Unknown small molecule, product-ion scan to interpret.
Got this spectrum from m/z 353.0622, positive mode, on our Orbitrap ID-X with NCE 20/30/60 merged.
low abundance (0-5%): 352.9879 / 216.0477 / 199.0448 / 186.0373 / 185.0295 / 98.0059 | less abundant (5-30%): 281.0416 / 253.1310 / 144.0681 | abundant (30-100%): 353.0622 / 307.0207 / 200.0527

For [M+H]+ the neutral molecule weighs 353.0622 - 1.0073 = 352.0549.
Accurate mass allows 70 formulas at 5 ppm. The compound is C15H16N2O4S2 (-0.6 ppm, 9 rings plus double bonds).
Annotated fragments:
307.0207 C13H11N2O3S2+, loss of ethanol (C2H6O)
281.0416 C12H13N2O2S2+, loss of C3H4O2
200.0527 C12H10NS+, loss of C3H7NO4S
Annotated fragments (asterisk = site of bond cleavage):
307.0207 *C(=O)NS(=O)(=O)c1cnccc1Sc1cccc(C)c1
281.0416 *NS(=O)(=O)c1cnccc1Sc1cccc(C)c1
200.0527 *c1cnccc1Sc1cccc(C)c1
Our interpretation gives ethyl {4-[(3-methylphenyl)sulfanyl]-3-pyridinyl}sulfonylcarbamate (C15H16N2O4S2): CCOC(=O)NS(=O)(=O)c1cnccc1Sc1cccc(C)c1
